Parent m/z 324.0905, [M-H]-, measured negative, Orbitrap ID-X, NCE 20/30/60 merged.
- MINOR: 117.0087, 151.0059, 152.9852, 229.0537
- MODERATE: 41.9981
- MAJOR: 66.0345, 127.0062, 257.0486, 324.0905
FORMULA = C18H16ClN3O
SMILES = O=C(CC(c1ccccc1)n1cccc1)Nc1ccc(Cl)cn1
